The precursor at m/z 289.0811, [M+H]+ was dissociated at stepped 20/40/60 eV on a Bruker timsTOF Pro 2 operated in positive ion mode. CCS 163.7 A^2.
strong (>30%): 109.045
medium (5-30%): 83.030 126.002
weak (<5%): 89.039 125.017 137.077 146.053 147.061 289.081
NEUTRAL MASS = 288.0733
CANDIDATE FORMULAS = C15H13FN2OS (+1.9 ppm), C14H15ClF2O2 (+3.3 ppm), C15H10F2N2O2 (+9.7 ppm); 50 CHNOPSFCl formulas within 10 ppm
FORMULA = C15H13FN2OS
DIAGNOSTIC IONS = 109.045 = fluorobenzyl
SMILES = C#CCN(Cc1ccc(F)cc1)C(=O)c1csc(C)n1
